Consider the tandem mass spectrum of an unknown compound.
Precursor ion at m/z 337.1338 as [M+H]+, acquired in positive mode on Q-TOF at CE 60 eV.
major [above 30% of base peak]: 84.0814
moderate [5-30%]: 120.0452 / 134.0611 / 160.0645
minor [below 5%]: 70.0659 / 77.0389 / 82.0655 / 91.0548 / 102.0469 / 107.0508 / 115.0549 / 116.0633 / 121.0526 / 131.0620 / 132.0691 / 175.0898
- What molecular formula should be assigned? C15H20N4O3S
- Canonical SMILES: COc1ccccc1-n1cc(S(=O)(=O)NC2CCCNC2)cn1
